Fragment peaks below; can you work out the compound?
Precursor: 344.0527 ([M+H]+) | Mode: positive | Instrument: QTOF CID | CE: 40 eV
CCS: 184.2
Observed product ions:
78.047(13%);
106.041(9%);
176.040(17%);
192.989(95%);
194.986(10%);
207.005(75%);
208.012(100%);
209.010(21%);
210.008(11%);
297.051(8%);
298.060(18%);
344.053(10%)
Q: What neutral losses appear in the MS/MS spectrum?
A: NO2 (a nitro radical) to 298.060
Q: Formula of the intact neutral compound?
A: C16H13N3O2S2
Q: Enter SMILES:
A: O=[N+]([O-])c1ccc(CSc2ncnc3sc4c(c23)CCC4)cc1
